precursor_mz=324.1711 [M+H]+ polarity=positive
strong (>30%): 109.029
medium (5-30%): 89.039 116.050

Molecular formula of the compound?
C19H21N3O2
Output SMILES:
Cc1ccc(C(=O)N2CCCN(Cc3ccc(C#N)cc3)CC2)o1
Instrument:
Bruker timsTOF Pro 2
CE:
60 eV
CCS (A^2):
181.0
